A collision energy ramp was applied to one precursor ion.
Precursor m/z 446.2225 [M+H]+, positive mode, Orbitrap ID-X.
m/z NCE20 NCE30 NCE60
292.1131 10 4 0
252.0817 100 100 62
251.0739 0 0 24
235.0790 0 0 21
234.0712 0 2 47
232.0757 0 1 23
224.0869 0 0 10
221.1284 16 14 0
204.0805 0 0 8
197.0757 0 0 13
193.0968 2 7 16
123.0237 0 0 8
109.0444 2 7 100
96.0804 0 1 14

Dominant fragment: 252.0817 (C16H11FNO+) at low energy, 109.0444 (C7H6F+) at high energy.
Assigned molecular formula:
C27H28FN3O2
Can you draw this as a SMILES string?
C1CC2C(CCC(=O)N2C2CC2)CN1C(=O)c1cc2ccccc2n1Cc1ccccc1F
